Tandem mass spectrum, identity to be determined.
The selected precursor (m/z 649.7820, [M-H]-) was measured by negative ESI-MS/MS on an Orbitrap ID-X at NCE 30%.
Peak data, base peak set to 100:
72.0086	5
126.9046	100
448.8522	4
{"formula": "C15H12I3NO4", "np_class": "Amino acids and Peptides; Small peptides; Aminoacids", "name": "liothyronine", "smiles": "NC(Cc1cc(I)c(Oc2ccc(O)c(I)c2)c(I)c1)C(=O)O", "main_family": "Hominidae"}
